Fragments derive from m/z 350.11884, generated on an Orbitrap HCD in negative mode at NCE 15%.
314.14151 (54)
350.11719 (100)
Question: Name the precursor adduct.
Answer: [M+Cl]-
Question: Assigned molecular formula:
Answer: C16H18FN5O
Question: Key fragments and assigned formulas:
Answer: 314.14151 C16H17FN5O-
Question: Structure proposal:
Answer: CCCCn1nnnc1NCc1ccc(-c2ccc(F)cc2)o1
